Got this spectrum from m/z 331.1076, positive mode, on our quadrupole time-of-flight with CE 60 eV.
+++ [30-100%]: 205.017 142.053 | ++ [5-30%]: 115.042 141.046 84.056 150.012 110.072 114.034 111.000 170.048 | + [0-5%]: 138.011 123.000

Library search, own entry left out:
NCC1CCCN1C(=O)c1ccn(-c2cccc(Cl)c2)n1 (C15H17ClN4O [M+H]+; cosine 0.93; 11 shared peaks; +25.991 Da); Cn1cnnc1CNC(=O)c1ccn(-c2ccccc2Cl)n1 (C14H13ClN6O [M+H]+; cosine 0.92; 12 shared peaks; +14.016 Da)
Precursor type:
[M+H]+
Give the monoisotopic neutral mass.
330.0996
Candidate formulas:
C14H19ClF4O2 (-2.0 ppm), C15H15ClN6O (+2.2 ppm), C20H14F4 (-8.6 ppm); 78 CHNOPSFCl formulas within 10 ppm
Molecular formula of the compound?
C15H15ClN6O
Interpreted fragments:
205.017 C10H6ClN2O+; 142.053 C9H6N2+; 141.046 C9H5N2+; 110.072 C5H8N3+; 84.056 C3H6N3+
SMILES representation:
CC(NC(=O)c1ccn(-c2ccccc2Cl)n1)c1nncn1C
So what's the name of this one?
1-(2-chlorophenyl)-N-[1-(4-methyl-4H-1,2,4-triazol-3-yl)ethyl]-1H-pyrazole-3-carboxamide
